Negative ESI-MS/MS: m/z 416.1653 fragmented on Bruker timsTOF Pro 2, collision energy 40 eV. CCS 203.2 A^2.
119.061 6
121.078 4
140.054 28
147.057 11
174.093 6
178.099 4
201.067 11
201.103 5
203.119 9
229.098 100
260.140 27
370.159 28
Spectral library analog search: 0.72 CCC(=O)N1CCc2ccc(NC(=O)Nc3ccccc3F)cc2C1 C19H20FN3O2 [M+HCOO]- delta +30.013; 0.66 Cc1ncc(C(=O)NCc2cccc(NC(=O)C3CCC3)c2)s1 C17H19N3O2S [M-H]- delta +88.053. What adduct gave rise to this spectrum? [M+HCOO]-. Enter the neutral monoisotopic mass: 371.1667. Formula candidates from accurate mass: C20H25N3O2S (+0.9 ppm), C15H26ClN7S (+3.2 ppm), C16H26F4NO2P (+9.1 ppm); 70 CHNOPSFCl formulas within 10 ppm. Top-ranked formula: C20H25N3O2S. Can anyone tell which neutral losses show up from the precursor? CH2O2 (formic acid from the adduct) to 370.159. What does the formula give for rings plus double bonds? 10. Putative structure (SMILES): Cc1ccsc1CN(C)C(=O)NCc1cccc(NC(=O)C2CCC2)c1.
